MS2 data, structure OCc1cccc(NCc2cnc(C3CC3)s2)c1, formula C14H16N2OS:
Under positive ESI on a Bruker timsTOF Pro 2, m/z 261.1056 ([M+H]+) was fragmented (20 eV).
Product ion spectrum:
strong (>30%): 118.066 [C8H8N+] 126.038 [C6H8NS+] 176.054 209.108 243.096 [C14H15N2S+] 261.107 [C14H17N2OS+]
medium (5-30%): 130.066 132.081 136.076 [C8H10NO+] 138.038 [C7H8NS+] 139.046 [C7H9NS+] 143.073 159.092
weak (<5%): 91.055 [C7H7+] 226.069 [C14H12NS+]
CCS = 161.7
